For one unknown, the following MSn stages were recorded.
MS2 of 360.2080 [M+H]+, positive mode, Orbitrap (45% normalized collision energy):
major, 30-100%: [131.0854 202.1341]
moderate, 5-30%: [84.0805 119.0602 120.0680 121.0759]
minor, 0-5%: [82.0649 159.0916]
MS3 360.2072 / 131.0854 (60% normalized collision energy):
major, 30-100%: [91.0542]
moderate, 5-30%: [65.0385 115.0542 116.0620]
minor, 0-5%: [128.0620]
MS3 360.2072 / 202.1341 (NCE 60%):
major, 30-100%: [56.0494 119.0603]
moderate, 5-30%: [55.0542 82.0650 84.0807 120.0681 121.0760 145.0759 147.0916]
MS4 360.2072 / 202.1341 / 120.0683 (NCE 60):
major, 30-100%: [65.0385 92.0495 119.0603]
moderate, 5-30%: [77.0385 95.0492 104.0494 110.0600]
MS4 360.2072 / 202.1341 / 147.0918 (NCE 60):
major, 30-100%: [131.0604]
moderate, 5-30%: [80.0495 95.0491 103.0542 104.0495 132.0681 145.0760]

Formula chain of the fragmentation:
C23H26N3O+, minus C13H15N3O gives C10H11+
C23H26N3O+, minus C11H10O gives C12H16N3+, minus C3H5N gives C9H11N2+
Formula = C23H25N3O
Smiles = c1ccc2c(C3CCN(C(=O)C4CCCc5ccccc54)CC3)c[nH]c2n1
